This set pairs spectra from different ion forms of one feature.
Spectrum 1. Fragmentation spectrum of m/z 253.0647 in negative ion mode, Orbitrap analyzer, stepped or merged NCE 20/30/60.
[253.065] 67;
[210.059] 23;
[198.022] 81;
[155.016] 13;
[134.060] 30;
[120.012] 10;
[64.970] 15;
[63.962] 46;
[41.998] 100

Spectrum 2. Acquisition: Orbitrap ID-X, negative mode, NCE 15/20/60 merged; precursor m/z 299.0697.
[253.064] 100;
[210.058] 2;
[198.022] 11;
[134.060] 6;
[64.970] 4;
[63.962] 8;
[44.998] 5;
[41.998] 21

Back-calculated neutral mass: 254.0720 from 253.0647 as [M-H]-; 254.0715 from 299.0697 as [M+HCOO]-.
FORMULA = C11H14N2O3S
FRAGMENTS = from the [M+HCOO]- precursor, 253.064 C11H13N2O3S-; 198.022 C8H8NO3S-; 134.060 C8H8NO-; 63.962 O2S-; 41.998 CNO-
SMILES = c1(C)ccc(S(=O)(=O)NC2CC2)cc1C(N)=O
